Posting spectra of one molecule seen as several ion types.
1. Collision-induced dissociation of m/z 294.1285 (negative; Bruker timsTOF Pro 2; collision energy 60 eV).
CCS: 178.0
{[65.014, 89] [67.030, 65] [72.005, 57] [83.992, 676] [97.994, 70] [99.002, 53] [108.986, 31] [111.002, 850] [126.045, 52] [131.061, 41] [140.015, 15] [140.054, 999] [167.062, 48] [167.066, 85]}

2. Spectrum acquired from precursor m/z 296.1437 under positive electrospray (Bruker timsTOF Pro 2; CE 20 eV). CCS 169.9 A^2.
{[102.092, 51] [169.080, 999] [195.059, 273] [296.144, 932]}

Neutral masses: 295.1358 from 294.1285 as [M-H]-, 295.1364 from 296.1437 as [M+H]+.
Formula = C14H21N3O2S
Fragments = from the [M-H]- precursor, 167.066 C8H11N2S-, 140.054 C7H10NS-, 111.002 C4H3N2S-, 83.992 C3H2NS-, 65.014 C3HN2-
Name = 1-{4,4-dimethyl-4H,5H,6H-cyclopenta[d][1,3]thiazol-2-yl}-3-[(2R,3R)-2-methyloxolan-3-yl]urea
Smiles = CC1OCCC1NC(=O)Nc1nc2c(s1)CCC2(C)C
